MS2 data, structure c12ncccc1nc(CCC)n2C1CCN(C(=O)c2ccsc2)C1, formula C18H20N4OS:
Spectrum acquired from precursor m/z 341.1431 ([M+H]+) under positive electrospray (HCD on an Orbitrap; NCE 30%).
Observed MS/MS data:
Product m/z	RelativeIntensity	Ion
110.990	84	C5H3OS+
162.102	100	C9H12N3+
180.048	25	C9H10NOS+
194.075	3
222.070	62
232.091	11
341.143	34	C18H21N4OS+
